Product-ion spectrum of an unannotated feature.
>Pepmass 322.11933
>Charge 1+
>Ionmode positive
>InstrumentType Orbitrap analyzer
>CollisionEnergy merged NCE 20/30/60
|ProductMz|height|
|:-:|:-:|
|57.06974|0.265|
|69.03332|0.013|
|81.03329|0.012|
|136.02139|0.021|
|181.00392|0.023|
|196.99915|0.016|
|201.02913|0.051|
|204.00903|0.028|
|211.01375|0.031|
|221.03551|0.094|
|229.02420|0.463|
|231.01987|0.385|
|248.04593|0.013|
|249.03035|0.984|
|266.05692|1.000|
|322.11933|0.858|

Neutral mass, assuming [M+H]+: 322.11933 - 1.0073 = 321.1121 Da.
Within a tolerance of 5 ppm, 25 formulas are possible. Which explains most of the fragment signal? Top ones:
C11H15N9OS +0.1 ppm, 84%
C11H21ClN5O2P -0.3 ppm, 83%
C13H18F3N3OS -0.7 ppm, 99%
C12H21Cl2N5O -0.8 ppm, 72%
C15H16FN3O4 -1.3 ppm, 72%
C11H15N9OS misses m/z 229.02420; C13H18F3N3OS gets it as C9H7F2N2OS+.
Of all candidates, C13H18F3N3OS explains the product ions best (-0.7 ppm, RDBE 5).
Can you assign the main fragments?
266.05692 C9H11F3N3OS+, loss of butene (C4H8)
249.03035 C9H8F3N2OS+, loss of C4H11N
231.01987 C9H6F3N2S+, loss of C4H13NO
229.02420 C9H7F2N2OS+, loss of C4H12FN
221.03551 C8H8F3N2S+, loss of C5H11NO
201.02913 C8H7F2N2S+, loss of C5H12FNO
57.06974 C4H9+, loss of C9H10F3N3OS; butyl cation
Matched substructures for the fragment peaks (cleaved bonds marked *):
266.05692 *NC(=O)C1CCN(c2nc(C(F)(F)F)cs2)C1
249.03035 *C(=O)C1CCN(c2nc(C(F)(F)F)cs2)C1
221.03551 *C1CCN(c2nc(C(F)(F)F)cs2)C1
57.06974 *C(C)(C)C
What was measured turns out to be CC(C)(C)NC(=O)C1CCN(c2nc(C(F)(F)F)cs2)C1, i.e. C13H18F3N3OS.
